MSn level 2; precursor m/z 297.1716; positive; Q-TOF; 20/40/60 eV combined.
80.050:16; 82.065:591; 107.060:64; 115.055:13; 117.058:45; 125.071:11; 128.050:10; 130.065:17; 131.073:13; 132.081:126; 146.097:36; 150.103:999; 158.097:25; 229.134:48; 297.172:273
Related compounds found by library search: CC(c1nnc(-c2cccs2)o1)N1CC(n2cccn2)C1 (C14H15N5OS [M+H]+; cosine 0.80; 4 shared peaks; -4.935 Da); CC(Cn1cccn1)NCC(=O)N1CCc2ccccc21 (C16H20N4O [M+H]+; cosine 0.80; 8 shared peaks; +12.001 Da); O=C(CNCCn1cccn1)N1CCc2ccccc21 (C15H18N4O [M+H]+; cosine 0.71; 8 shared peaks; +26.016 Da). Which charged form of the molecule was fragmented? [M+H]+. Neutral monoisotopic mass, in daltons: 296.1637. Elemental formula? C17H20N4O. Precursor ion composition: C17H21N4O+. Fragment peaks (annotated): 229.134 C14H17N2O+, 150.103 C8H12N3+, 132.081 C9H10N+, 107.060 C6H7N2+, 82.065 C5H8N+. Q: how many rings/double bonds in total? 10. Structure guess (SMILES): CC(C(=O)N1CCc2ccccc21)N1CC(n2cccn2)C1. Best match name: 1-(2,3-dihydro-1H-indol-1-yl)-2-[3-(1H-pyrazol-1-yl)azetidin-1-yl]propan-1-one.
